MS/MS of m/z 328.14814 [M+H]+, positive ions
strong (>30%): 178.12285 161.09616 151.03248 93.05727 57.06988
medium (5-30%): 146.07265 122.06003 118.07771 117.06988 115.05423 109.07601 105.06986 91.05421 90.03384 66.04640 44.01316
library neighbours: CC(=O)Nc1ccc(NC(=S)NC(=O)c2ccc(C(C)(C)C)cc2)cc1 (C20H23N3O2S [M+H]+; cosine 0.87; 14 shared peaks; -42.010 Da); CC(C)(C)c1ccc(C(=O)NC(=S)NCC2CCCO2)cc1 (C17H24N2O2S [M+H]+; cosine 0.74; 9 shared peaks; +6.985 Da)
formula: C18H21N3OS
diagnostic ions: 57.06988 = butyl cation
groups: amide; aniline nitrogen; benzene ring
smiles: CC(C)(C)c1ccc(C(=O)NC(=S)Nc2ccc(N)cc2)cc1
name: Tenovin-3
instrument: Orbitrap ID-X, MSn scans merged into one pseudo-MS2
collision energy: NCE 20/30/40/60 merged
